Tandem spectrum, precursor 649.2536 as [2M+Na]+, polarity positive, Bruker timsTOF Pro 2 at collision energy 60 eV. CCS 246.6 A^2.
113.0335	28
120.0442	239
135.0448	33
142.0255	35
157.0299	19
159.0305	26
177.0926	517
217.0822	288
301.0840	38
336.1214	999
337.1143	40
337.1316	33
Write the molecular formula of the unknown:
C18H19NO4
Substructure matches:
carboxylic acid; amide; benzene ring
Structure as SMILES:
CC(C)OCc1ccc(C(=O)Nc2ccccc2C(=O)O)cc1
Any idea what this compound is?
2-{4-[(propan-2-yloxy)methyl]benzamido}benzoic acid
